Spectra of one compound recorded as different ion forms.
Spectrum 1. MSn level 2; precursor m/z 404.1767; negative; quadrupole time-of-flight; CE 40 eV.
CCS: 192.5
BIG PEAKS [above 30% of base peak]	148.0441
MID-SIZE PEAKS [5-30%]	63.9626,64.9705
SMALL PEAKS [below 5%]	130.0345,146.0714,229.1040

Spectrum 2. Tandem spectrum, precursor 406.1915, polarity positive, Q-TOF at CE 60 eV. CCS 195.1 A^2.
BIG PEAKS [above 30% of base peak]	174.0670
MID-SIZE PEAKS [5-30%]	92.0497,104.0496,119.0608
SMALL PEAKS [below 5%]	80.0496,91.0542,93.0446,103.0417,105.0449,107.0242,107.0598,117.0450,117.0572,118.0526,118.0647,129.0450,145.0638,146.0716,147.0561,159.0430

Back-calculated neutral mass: 405.1840 from 404.1767 as [M-H]-, 405.1842 from 406.1915 as [M+H]+.
{"formula": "C19H27N5O3S", "fragments": "from the [M+H]+ precursor, 174.0670 C9H8N3O+; 146.0716 C8H8N3+; 93.0446 C5H5N2+; 92.0497 C6H6N+", "smiles": "Cn1ncc(C(=O)N2CCCC(S(=O)(=O)NC3CCCC3)C2)c1-n1cccc1"}
